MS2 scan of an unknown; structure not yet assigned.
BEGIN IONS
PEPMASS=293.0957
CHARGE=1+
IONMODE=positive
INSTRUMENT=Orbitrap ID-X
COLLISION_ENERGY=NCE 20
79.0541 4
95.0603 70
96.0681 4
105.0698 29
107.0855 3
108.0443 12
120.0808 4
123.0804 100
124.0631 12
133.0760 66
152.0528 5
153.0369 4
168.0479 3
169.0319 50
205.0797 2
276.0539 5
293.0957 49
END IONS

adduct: [M+H]+
fragments: 169.0319 C8H9O2S+; 153.0369 C8H9OS+; 124.0631 C6H8N2O+; 108.0443 C6H6NO+; 107.0855 C8H11+; 105.0698 C8H9+; 96.0681 C5H8N2+; 95.0603 C5H7N2+
formula: C14H16N2O3S
groups: aniline nitrogen, sulfonamide, benzene ring
smiles: C1CC1c1conc1NS(=O)(=O)c1ccc(C)c(C)c1
